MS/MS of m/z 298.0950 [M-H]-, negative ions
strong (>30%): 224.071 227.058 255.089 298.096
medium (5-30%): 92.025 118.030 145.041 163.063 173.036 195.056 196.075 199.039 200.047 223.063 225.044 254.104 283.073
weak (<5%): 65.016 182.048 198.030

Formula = C14H13N5O3
Neutral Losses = CH3 (a methyl radical) to 283.073
Smiles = COCc1ncc(-c2noc(-c3cccc(O)c3)n2)c(N)n1
Instrument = Bruker timsTOF Pro 2
Collision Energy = 20/40/60 eV combined
Ccs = 174.7
